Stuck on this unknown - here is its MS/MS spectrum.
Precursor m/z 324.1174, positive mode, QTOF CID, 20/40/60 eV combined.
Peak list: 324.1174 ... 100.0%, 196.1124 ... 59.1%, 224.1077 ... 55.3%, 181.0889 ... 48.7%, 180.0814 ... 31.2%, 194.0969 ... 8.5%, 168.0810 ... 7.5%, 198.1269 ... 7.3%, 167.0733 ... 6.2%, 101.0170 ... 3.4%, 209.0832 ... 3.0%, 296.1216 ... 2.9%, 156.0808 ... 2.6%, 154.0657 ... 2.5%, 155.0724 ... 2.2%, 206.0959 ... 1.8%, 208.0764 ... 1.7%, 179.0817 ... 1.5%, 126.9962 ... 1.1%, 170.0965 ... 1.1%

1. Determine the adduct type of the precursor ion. [M+H]+
2. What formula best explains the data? C18H17N3OS
3. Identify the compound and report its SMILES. CC1CCc2nc3ccccc3c(C(=O)Nc3nccs3)c2C1
